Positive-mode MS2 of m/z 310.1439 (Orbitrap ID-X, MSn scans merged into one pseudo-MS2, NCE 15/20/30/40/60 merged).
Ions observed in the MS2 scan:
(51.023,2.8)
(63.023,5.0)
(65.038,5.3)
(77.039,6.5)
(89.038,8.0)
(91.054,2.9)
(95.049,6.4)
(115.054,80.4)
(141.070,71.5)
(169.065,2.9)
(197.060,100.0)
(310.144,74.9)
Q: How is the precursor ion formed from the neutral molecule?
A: [M+H]+
Q: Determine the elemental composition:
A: C19H19NO3
Q: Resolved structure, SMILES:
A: O=C(c1ccc(Oc2ccccc2)cc1)N1C2CCC1COC2
